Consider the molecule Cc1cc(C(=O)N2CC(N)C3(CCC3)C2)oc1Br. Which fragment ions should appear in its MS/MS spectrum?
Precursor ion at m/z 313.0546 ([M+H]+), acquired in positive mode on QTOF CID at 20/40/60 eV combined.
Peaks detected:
Ion m/z: 130.950, 186.940, 296.028, 313.055
Intensity: 30, 100, 21, 20
CCS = 164.2
